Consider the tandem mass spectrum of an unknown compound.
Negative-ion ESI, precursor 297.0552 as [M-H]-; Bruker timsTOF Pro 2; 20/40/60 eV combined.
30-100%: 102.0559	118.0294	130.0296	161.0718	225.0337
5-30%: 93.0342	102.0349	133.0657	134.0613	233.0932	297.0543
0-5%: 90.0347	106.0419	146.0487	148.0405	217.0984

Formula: C12H14N2O5S
Smiles: o1nc(CS(=O)(=O)N(C)CCC(=O)O)c2ccccc12
